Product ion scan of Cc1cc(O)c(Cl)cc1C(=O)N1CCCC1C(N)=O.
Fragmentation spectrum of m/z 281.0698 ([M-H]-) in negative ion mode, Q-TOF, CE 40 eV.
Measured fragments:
# moderate (5-30%)
140.0034 / 166.0068 / 173.0480 / 189.0430 / 202.0879 / 236.0487
# major (30-100%)
113.0719 / 141.0115
